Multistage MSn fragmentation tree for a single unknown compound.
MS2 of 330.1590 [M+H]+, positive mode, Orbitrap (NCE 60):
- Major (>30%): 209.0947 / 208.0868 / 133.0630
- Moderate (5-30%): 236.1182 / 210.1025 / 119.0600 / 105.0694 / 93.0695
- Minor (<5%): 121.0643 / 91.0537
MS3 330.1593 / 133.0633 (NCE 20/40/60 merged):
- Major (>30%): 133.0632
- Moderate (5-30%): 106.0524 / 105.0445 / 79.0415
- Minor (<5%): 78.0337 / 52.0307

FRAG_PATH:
C21H20N3O+, minus C14H13O gives C7H7N3+
Q: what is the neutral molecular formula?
C21H19N3O
Canonical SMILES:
c1ccc(Nc2nc3ccccc3n2CCOc2ccccc2)cc1
